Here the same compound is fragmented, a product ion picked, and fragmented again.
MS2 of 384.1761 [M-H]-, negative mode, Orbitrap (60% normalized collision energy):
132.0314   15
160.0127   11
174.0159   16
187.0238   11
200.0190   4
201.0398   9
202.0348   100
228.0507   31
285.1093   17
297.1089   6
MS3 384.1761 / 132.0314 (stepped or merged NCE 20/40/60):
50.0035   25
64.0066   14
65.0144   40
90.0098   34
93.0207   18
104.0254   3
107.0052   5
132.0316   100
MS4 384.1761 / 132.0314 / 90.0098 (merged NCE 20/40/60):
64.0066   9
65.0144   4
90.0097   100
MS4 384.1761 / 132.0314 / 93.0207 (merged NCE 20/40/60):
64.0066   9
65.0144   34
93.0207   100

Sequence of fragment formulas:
C16H21F3N7O-, minus C11H19F3N2O gives C5H2N5-, minus CH2N2 gives C4N3-
C16H21F3N7O-, minus C11H19F3N2O gives C5H2N5-, minus C2HN gives C3HN4-
FORMULA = C16H22F3N7O
SMILES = CCCNC(=O)CN1CCC(Nc2cc(C(F)(F)F)nc3ncnn23)CC1
